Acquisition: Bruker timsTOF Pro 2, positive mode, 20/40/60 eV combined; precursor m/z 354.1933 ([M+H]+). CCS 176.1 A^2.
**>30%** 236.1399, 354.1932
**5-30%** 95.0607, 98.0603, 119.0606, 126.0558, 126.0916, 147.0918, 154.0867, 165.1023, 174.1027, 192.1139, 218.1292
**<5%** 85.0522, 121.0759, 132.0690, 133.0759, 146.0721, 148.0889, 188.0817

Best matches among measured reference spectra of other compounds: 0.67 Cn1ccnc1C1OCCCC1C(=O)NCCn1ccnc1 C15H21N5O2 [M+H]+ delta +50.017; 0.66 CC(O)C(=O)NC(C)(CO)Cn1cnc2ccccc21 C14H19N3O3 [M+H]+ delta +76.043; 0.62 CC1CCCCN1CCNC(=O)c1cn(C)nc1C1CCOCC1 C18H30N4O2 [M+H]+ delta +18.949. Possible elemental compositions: C11H25ClFN9O (+1.6 ppm), C17H28N3O3P (-2.3 ppm), C19H23N5O2 (+2.4 ppm), C15H31NO6S (-3.4 ppm), C14H21F2N9 (-7.9 ppm); 33 CHNOPSFCl formulas within 10 ppm. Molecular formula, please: C19H23N5O2. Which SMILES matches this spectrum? c1nc2ccccc2n1CCNC(=O)C1CCCOC1c1ccnn1C.
